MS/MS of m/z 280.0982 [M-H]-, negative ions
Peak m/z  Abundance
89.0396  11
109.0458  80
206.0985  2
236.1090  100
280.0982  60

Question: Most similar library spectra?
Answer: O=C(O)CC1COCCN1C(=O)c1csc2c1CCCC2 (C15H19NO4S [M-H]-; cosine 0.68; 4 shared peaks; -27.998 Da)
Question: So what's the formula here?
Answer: C14H16FNO4
Question: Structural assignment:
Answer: Cc1cc(F)ccc1C(=O)NC1(C(=O)O)CCOCC1
Question: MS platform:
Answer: Orbitrap ID-X, MSn scans merged into one pseudo-MS2
Question: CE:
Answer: stepped or merged NCE 20/30/40/60
